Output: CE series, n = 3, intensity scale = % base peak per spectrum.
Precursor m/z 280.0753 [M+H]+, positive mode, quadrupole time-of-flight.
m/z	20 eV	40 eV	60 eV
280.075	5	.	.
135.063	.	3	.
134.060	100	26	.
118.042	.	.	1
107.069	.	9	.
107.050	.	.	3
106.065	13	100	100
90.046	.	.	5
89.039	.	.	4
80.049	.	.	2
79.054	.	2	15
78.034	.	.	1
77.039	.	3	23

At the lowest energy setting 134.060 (C8H8NO+) is the base peak; at the highest, 106.065 (C7H8N+) is.
Fragments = 134.060 C8H8NO+, 106.065 C7H8N+, 79.054 C6H7+, 77.039 C6H5+
Formula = C12H13N3O3S
Smiles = CS(=O)(=O)c1nccn1Cc1ccc(C(N)=O)cc1
Name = 4-[(2-methanesulfonyl-1H-imidazol-1-yl)methyl]benzamide
